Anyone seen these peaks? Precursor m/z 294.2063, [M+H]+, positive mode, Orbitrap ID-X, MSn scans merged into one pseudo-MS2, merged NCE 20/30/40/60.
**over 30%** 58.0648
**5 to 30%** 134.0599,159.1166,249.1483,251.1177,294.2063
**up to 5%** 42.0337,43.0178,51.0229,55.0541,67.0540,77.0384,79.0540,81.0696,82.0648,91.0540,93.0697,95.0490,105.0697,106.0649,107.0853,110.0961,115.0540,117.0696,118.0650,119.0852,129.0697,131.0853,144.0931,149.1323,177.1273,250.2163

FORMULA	C17H27NO3
FRAGMENTS	249.1483 C15H21O3+, 177.1273 C12H17O+, 159.1166 C12H15+, 149.1323 C11H17+, 58.0648 C3H8N+
DIAGNOSTIC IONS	58.0648 = dimethyliminium
SMILES	CC1=CCCC2(C)OC2C2OC(=O)C(CN(C)C)C2CC1
NAME	DMAPT
